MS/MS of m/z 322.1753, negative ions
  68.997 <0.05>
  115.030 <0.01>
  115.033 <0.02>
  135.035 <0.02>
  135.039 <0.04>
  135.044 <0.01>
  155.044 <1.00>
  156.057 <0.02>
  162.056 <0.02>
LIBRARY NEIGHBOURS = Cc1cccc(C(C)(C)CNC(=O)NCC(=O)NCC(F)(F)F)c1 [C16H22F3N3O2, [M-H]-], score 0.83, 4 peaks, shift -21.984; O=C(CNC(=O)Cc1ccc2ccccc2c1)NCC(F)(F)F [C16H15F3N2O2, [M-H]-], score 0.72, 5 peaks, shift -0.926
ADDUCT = [M-H]-
NEUTRAL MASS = 323.1821
CANDIDATE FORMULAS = C14H24F3N3O2 (+1.6 ppm), C17H26FN3S (-1.8 ppm), C11H25N5O6 (+6.5 ppm); 24 CHNOPSFCl formulas within 10 ppm
FORMULA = C14H24F3N3O2
FRAGMENTS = 155.044 C4H6F3N2O-, 135.039 C4H5F2N2O-, 68.997 CF3-
SMILES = CC(CC(=O)N1CCCCCC1)NCC(=O)NCC(F)(F)F
NAME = 2-{[4-(azepan-1-yl)-4-oxobutan-2-yl]amino}-N-(2,2,2-trifluoroethyl)acetamide
INSTRUMENT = Bruker timsTOF Pro 2
COLLISION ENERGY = stepped 20/40/60 eV
CCS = 171.7
